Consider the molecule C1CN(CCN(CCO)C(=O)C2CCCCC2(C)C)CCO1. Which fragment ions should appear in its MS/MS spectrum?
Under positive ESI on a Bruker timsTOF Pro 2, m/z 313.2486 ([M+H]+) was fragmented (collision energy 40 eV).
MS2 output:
111.1177/5[C8H15+]  114.0923/15[C6H12NO+]  182.1548/2[C11H20NO+]  183.1386/2[C11H19O2+]  226.1811/100[C13H24NO2+]
